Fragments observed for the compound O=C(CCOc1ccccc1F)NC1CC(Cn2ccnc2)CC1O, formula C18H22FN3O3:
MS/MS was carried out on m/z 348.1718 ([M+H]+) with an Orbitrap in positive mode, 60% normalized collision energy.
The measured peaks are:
strong (>30%): 96.0804 [C6H10N+] 69.0444 [C3H5N2+] 125.0394 [C7H6FO+] 79.0539 [C6H7+]
medium (5-30%): 97.0445 [C6H6F+] 97.0644 [C6H9O+] 167.0503 [C9H8FO2+] 81.0569 [C5H7N+] 114.0910 [C6H12NO+] 55.0176 [C3H3O+] 95.0488 [C6H7O+]
weak (<5%): 72.0440 [C3H6NO+]
